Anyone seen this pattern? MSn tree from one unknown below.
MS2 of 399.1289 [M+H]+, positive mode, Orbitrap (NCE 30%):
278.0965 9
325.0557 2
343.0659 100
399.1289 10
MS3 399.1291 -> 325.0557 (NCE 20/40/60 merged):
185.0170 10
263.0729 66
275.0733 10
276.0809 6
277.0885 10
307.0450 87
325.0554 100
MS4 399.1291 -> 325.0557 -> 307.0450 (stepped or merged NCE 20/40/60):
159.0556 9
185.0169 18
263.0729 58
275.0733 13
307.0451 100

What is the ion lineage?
C20H20FN4O2S+ -(C4H10O)-> C16H10FN4OS+ -(H2O)-> C16H8FN4S+
1. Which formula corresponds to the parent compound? C20H19FN4O2S
2. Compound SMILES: CC(C)(C)S(=O)(=O)c1ccc2nccc(Nc3n[nH]c4ccc(F)cc34)c2c1
